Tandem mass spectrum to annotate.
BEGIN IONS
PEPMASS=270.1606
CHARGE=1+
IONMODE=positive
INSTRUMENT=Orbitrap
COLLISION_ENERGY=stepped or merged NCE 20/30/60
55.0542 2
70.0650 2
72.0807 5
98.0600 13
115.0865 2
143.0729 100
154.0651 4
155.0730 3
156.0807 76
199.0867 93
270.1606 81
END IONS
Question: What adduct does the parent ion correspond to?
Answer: [M+H]+
Question: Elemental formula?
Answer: C16H19N3O
Question: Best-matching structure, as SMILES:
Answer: O=C(NCCc1ccc2ncccc2c1)N1CCCC1
